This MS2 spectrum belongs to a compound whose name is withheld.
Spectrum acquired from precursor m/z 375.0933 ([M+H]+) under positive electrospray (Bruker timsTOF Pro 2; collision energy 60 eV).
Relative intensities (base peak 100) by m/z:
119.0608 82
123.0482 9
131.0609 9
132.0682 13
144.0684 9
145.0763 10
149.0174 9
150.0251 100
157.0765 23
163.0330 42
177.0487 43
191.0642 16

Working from [M+H]+: M = 375.0933 - 1.0073 = 374.0860 Da.
153 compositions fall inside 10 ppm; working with C17H15FN4O3S (+3.0 ppm; RDBE 12).
Reading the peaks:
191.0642 C10H11N2S+, loss of C7H5FN2O3
150.0251 C7H6N2S+, loss of C10H10FN2O3
145.0763 C9H9N2+, loss of C8H7FN2O3S
144.0684 C9H8N2+, loss of C8H8FN2O3S
132.0682 C8H8N2+, loss of C9H8FN2O3S
131.0609 C8H7N2+, loss of C9H9FN2O3S
119.0608 C7H7N2+, loss of C10H9FN2O3S
Structure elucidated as CCn1c(SCC(=O)Nc2cc([N+](=O)[O-])ccc2F)nc2ccccc21; its formula is C17H15FN4O3S.
